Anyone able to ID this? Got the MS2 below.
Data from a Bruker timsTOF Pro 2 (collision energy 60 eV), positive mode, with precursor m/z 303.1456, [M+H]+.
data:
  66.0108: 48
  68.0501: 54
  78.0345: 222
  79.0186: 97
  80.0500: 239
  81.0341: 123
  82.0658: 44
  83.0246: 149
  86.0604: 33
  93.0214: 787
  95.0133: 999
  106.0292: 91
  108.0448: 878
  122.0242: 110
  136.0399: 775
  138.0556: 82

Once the [M+H]+ adduct is accounted for, M = 303.1456 - 1.0073 = 302.1383 Da.
33 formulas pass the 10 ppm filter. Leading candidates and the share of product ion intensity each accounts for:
C15H18N4O3 +1.4 ppm, 100%
C12H19FN4O4 -2.3 ppm, 100%
C13H23N2O4P -4.0 ppm, 100%
C10H19ClN8O +4.3 ppm, 100%
Candidate C15H18N4O3 preferred (+1.4 ppm, RDBE 9); candidates such as C12H19FN4O4 achieve the same coverage only with more heteroatom kinds.
Annotated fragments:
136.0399 C7H6NO2+, loss of C8H13N3O
122.0242 C6H4NO2+, loss of C9H15N3O
108.0448 C6H6NO+, loss of C9H13N3O2
106.0292 C6H4NO+, loss of C9H15N3O2
83.0246 C3H3N2O+, loss of C12H16N2O2
81.0341 C5H5O+, loss of C10H14N4O2
80.0500 C5H6N+, loss of C10H13N3O3
79.0186 C5H3O+, loss of C10H16N4O2
78.0345 C5H4N+, loss of C10H15N3O3
Candidate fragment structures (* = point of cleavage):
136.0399 *C(=O)c1ccc(OC)nc1
122.0242 *Oc1ccc(C(*)=O)cn1
108.0448 *c1ccc(OC)nc1
106.0292 *c1ccc(OC)nc1
All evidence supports C15H18N4O3 with the connectivity C1CC(c2nc(C)no2)CCN1C(=O)c1ccc(OC)nc1.
